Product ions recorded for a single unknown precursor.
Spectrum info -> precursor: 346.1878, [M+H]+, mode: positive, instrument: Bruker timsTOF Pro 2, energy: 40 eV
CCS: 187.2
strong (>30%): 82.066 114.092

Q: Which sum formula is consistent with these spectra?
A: C17H23N5O3
Q: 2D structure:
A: COC1CC(C(=O)NCc2nc(COc3ccccc3)n[nH]2)N(C)C1
